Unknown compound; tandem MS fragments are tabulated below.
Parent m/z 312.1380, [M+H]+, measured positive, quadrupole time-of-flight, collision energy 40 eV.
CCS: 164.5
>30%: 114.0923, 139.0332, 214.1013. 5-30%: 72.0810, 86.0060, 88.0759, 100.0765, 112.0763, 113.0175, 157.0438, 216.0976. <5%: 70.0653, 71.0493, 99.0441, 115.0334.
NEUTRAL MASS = 311.1304
PRECURSOR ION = C14H22N3O3S+
FRAGMENTS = 214.1013 C9H16N3OS+; 139.0332 C6H7N2S+; 114.0923 C6H12NO+
DIAGNOSTIC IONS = 100.0765 = methylene-morpholinium
FORMULA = C14H21N3O3S
RDBE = 6
GROUPS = amide, tertiary amine, morpholine, thiazole
SMILES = CN1CCOC(CN(C(=O)C2CCOC2)c2nccs2)C1
